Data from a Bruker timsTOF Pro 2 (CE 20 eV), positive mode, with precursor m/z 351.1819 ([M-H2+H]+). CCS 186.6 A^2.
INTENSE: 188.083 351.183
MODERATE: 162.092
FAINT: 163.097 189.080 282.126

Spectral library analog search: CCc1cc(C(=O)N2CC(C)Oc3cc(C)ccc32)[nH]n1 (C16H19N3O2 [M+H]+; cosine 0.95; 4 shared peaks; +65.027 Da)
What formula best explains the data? C20H24N4O2
Which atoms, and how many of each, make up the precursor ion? C20H23N4O2+
Fragment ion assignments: 188.083 C10H10N3O+; 162.092 C10H12NO+
Structural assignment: CCc1ccc(C2CCCN2C(=O)c2cc3cnn(CC)c3nc2C)o1
